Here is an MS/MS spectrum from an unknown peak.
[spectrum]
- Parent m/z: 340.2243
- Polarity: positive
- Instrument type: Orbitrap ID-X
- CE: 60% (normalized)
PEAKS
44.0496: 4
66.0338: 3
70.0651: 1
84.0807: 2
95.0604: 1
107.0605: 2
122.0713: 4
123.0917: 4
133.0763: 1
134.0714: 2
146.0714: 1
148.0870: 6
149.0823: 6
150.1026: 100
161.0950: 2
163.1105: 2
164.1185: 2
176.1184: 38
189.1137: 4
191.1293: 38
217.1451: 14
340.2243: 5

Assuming [M+H]+, subtracting the adduct gives 340.2243 - 1.0073 = 339.2170 Da for the neutral.
Mass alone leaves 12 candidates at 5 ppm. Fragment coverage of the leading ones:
C18H25N7 -0.4 ppm, 100%
C17H29N3O4 +3.6 ppm, 73%
C15H26FN7O -3.7 ppm, 100%
Candidate C18H25N7 preferred (-0.4 ppm, RDBE 10); candidates such as C15H26FN7O achieve the same coverage only with more heteroatom kinds.
The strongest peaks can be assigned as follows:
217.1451 C12H17N4+, loss of C6H9N3
191.1293 C10H15N4+, loss of C8H11N3
189.1137 C10H13N4+, loss of C8H13N3
176.1184 C10H14N3+, loss of C8H12N4
150.1026 C8H12N3+, loss of C10H14N4
149.0823 C7H9N4+, loss of C11H17N3
148.0870 C8H10N3+, loss of C10H16N4
Bond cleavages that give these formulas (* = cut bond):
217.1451 *CCN(CC*)c1ccnc(N2CCCC2)n1
191.1293 *N1CCN(c2ncnc(C)c2C)CC1
189.1137 *N1CCN(c2ncnc(C)c2C)CC1
176.1184 *CCN(CC*)c1ncnc(C)c1C
Our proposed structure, Cc1ncnc(N2CCN(c3ccnc(N4CCCC4)n3)CC2)c1C, matches the formula C18H25N7.
